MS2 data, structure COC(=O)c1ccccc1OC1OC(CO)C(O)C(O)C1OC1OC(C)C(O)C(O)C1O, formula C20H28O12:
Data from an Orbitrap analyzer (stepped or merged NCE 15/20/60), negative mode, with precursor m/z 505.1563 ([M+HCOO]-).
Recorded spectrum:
**Tall** 151.040 459.149
**Medium** 121.029 93.034 91.019 59.014 137.024
**Short** 161.046 101.024 119.014 299.076 71.014 281.065 205.071 92.027 143.035
